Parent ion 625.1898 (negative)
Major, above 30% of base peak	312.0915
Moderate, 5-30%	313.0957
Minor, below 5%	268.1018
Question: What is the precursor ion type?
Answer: [2M-H]-
Question: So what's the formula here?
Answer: C14H19NO5S
Question: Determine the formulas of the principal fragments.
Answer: 312.0915 C14H18NO5S-, 268.1018 C13H18NO3S-
Question: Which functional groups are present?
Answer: carboxylic acid, methoxy, sulfonamide, benzene ring, piperidine
Question: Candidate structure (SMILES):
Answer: COc1cccc(S(=O)(=O)N2CC(C(=O)O)CCC2C)c1
Question: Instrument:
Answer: Bruker timsTOF Pro 2
Question: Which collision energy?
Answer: 20 eV
Question: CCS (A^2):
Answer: 234.8
